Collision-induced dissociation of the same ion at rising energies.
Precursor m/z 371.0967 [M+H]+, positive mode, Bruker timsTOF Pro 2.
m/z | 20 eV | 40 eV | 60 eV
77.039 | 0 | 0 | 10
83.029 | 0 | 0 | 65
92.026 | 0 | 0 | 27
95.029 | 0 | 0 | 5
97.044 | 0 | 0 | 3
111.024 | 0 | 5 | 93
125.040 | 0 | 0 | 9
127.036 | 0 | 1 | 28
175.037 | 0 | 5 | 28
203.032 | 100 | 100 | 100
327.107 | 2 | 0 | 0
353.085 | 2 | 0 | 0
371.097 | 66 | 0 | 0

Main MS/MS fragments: 203.032 C9H6F3O2+; 175.037 C8H6F3O+; 127.036 C7H5F2+
Elemental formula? C15H13F3N4O4
Tentative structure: O=C(O)C1Cn2cnnc2CN1C(=O)c1ccc(OCC(F)(F)F)cc1
